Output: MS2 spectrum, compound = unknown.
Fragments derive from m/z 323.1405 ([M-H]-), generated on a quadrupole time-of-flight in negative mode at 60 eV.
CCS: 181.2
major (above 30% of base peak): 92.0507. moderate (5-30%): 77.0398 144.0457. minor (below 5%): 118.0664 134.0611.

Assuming [M-H]-, what neutral mass results? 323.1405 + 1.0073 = 324.1478 Da.
Taking C19H20N2O3 from the 43 candidates at 10 ppm (+1.2 ppm error, RDBE 11).
Working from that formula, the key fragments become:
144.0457 C9H6NO-, loss of C10H13NO2
118.0664 C8H8N-, loss of C11H11NO3
92.0507 C6H6N-, loss of C13H13NO3
77.0398 C6H5-, loss of C13H14N2O3
Likely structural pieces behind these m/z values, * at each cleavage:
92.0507 *Nc1ccccc1
77.0398 *c1ccccc1
What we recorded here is 3-[3-(phenylamino)piperidine-1-carbonyl]benzoic acid, with formula C19H20N2O3 and SMILES O=C(O)c1cccc(C(=O)N2CCCC(Nc3ccccc3)C2)c1.
